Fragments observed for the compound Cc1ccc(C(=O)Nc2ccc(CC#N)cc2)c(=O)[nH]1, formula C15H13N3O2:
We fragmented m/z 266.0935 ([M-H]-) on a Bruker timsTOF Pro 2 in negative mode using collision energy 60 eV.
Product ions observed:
mass/charge: 66.035,90.035,94.030,104.049,108.046,116.052,133.041,134.060,141.044,144.044,157.042,198.053
Height: 8,8,5,2,100,2,15,5,3,4,5,3
Ion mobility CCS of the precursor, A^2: 164.3
